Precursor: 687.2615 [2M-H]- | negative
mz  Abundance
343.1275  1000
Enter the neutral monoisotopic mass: 344.1348. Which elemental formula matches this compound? C16H19F3N2O3. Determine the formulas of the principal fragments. 343.1275 C16H18F3N2O3-. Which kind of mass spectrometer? Bruker timsTOF Pro 2. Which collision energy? 20 eV. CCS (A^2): 262.0.
